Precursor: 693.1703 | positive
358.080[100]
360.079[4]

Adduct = [2M+Na]+
Formula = C16H15F2N3OS
Precursor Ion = C32H30F4N6NaO2S2+
Instrument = Bruker timsTOF Pro 2
Collision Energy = 60 eV
Ccs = 242.6
